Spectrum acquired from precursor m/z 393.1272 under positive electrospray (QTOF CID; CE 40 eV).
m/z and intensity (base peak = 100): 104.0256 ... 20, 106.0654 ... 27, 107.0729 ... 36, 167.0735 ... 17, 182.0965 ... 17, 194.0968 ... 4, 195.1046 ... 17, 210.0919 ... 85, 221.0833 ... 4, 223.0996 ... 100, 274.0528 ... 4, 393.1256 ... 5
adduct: [M+H]+
neutral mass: 392.1195
fragments: 223.0996 C15H13NO+; 210.0919 C14H12NO+; 107.0729 C7H9N+
formula: C22H20N2O3S
rdbe: 14
smiles: Cc1ccc(NS(=O)(=O)c2ccc(C(=O)N3CCc4ccccc43)cc2)cc1
name: 4-(2,3-dihydro-1H-indole-1-carbonyl)-N-(4-methylphenyl)benzene-1-sulfonamide
